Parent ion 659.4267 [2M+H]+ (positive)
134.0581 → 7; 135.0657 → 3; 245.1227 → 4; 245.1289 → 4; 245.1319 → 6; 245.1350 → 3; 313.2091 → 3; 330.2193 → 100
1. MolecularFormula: C19H27N3O2
2. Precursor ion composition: C38H55N6O4+
3. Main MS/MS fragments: 330.2193 C19H28N3O2+, 245.1289 C14H17N2O2+, 134.0581 C8H8NO+
4. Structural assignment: CC(C(=O)NC1CCC(C(=O)N2CCCCC2)C1)c1cccnc1
5. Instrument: Bruker timsTOF Pro 2
6. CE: 40 eV
7. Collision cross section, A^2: 277.8
